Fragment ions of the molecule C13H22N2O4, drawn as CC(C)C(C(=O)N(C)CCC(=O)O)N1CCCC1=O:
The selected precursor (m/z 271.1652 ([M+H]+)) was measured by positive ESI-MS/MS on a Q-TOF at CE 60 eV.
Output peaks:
mz,intensity,formula
69.034,828,C4H5O+
70.065,171,C4H8N+
72.081,273,C4H10N+
81.059,73,C5H7N+
86.060,999,C4H8NO+
98.059,267,C5H8NO+
111.101,39,
112.113,39,C7H14N+
140.107,808,C8H14NO+
